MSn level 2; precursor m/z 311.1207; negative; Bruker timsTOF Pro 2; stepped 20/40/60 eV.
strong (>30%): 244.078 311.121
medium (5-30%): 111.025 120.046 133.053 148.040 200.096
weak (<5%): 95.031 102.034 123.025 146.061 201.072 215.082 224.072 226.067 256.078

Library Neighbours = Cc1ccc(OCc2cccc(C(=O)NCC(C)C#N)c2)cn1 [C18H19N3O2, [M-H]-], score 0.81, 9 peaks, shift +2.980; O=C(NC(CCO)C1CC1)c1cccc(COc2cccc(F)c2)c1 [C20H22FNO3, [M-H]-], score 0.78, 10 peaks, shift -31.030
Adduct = [M-H]-
Neutral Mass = 312.1274
Formula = C18H17FN2O2
Fragments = 244.078 C14H11FNO2-; 148.040 C8H6NO2-; 111.025 C6H4FO-
Smiles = CC(C#N)CNC(=O)c1cccc(COc2cccc(F)c2)c1
